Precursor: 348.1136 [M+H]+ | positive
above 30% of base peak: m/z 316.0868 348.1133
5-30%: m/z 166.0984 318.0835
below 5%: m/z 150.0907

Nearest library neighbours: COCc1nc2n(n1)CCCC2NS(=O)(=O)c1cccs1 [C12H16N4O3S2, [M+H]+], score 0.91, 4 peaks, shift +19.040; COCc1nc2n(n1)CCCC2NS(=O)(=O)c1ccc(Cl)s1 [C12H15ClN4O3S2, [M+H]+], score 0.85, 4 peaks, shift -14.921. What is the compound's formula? C15H17N5O3S. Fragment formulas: 316.0868 C14H14N5O2S+, 166.0984 C8H12N3O+. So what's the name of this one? 4-cyano-N-[2-(methoxymethyl)-5H,6H,7H,8H-[1,2,4]triazolo[1,5-a]pyridin-8-yl]benzene-1-sulfonamide. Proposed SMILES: COCc1nc2n(n1)CCCC2NS(=O)(=O)c1ccc(C#N)cc1. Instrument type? Bruker timsTOF Pro 2. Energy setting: 20 eV. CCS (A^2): 183.3.
